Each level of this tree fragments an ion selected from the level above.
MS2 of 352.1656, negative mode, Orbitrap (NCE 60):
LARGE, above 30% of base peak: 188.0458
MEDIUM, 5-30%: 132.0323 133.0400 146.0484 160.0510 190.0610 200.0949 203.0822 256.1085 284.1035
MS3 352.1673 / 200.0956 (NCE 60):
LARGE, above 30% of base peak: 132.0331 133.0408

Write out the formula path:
C20H22N3O3-, minus C8H10NO2 gives C12H12N2O-
adduct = [M-H]-
formula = C20H23N3O3
smiles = [nH]1c(=O)n(C2CCCC2)c2ccc(C(=O)N(C)Cc3occc3C)cc12
